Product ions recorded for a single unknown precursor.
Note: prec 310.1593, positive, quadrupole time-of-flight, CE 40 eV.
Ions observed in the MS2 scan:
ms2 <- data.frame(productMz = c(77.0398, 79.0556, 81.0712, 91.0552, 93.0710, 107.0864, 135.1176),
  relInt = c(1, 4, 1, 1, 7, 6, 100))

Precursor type [M+H]+; M(neutral) = 310.1593 - 1.0073 = 309.1520 Da.
25 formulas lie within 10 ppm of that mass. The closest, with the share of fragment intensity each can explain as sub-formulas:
C23H19N +0.9 ppm, 100%
C15H20F5N +1.4 ppm, 100%
C13H17F2N7 +2.2 ppm, 100%
C15H23N3O2S +3.0 ppm, 100%
C12H19N7O3 -9.4 ppm, 100%
Peak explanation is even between C15H23N3O2S and C23H19N. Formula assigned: C15H23N3O2S (+3.0 ppm, RDBE 6).
The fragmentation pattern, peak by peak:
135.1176 C10H15+, loss of C5H9N3O2S
107.0864 C8H11+, loss of C7H13N3O2S
93.0710 C7H9+, loss of C8H15N3O2S
79.0556 C6H7+, loss of C9H17N3O2S
We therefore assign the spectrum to Cc1nc(S(=O)(=O)NC23CC4CC(CC(C4)C2)C3)cn1C, a compound of formula C15H23N3O2S.
